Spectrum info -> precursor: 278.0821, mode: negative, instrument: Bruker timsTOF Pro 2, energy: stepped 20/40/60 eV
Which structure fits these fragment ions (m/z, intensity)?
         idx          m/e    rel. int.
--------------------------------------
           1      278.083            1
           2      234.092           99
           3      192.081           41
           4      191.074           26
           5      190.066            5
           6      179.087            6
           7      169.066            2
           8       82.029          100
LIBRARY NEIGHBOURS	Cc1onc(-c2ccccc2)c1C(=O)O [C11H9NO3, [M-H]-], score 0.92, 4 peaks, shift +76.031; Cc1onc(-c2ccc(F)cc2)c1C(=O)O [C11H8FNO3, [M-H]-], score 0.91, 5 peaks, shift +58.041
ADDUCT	[M-H]-
FORMULA	C17H13NO3
SMILES	Cc1onc(-c2ccc(-c3ccccc3)cc2)c1C(=O)O
